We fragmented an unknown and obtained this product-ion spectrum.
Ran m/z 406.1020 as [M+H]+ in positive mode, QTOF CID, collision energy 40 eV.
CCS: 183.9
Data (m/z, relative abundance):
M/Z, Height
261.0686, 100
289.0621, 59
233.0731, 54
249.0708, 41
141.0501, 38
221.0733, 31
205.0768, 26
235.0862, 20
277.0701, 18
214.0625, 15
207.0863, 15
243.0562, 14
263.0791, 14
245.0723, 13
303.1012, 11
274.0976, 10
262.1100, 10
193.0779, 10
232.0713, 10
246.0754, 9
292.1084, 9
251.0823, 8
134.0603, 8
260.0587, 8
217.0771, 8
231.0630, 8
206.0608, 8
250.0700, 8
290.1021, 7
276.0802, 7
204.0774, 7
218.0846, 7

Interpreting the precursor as [M+H]+ gives M = 406.1020 - 1.0073, i.e. 405.0947 Da.
Of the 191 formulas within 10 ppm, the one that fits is C19H14F3N3O4 (+2.7 ppm, RDBE 13).
Observed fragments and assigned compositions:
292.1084 C17H14N3O2+, loss of C2HF3O2
274.0976 C17H12N3O+, loss of C2H3F3O3
262.1100 C17H14N2O+, loss of C2HF3NO3
232.0713 C11H10N3O3+, loss of C8H5F3O
141.0501 C8H7F2+, loss of C11H8FN3O4
Observed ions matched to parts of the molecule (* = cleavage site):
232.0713 *N(C)C(=O)c1cc(=O)[nH]c2ccc([N+](*)=O)cc12
Formula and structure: C19H14F3N3O4; CN(Cc1cccc(C(F)(F)F)c1)C(=O)c1cc(=O)[nH]c2ccc([N+](=O)[O-])cc12
